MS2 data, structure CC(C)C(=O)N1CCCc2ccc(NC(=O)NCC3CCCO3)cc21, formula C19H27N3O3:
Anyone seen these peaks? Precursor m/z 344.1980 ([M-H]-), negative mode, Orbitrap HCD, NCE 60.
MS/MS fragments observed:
147.0928 100
189.1035 7
217.1348 20
